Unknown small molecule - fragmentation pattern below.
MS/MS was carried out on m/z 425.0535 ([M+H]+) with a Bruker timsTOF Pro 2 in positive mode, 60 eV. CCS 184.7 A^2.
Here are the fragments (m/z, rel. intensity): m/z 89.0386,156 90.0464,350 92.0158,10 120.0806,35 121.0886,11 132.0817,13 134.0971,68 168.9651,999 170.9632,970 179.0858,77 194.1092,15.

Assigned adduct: [M+H]+. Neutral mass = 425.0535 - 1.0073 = 424.0462 Da.
The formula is C18H21BrN2O3S (+1.4 ppm, RDBE 9).
Fragment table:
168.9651 C7H6Br+, loss of C11H16N2O3S
134.0971 C9H12N+, loss of C9H10BrNO3S
120.0806 C8H10N+, loss of C10H12BrNO3S
90.0464 C7H6+, loss of C11H16BrN2O3S
89.0386 C7H5+, loss of C11H17BrN2O3S
Substructure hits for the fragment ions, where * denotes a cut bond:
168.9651 *Cc1cccc(Br)c1
120.0806 *Nc1c(C)cccc1C
Taken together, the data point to N-(2,6-dimethylphenyl)-2-[N-methyl(3-bromophenyl)methanesulfonamido]acetamide (C18H21BrN2O3S; Cc1cccc(C)c1NC(=O)CN(C)S(=O)(=O)Cc1cccc(Br)c1).
Positional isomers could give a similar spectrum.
